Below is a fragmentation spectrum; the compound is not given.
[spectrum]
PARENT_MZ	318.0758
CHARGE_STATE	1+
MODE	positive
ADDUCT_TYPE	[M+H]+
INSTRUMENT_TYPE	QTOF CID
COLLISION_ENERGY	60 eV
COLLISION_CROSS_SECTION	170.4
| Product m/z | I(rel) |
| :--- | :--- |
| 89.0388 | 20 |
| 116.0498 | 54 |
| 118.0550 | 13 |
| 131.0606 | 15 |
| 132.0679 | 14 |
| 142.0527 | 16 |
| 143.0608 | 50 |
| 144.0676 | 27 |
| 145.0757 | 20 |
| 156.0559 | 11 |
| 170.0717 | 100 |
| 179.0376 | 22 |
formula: C14H12ClN5O2
groups: amide; pyridine; pyrazole; aryl chloride
smiles: Cc1ccc(CNC(=O)c2ccon2)c(-n2cc(Cl)cn2)n1
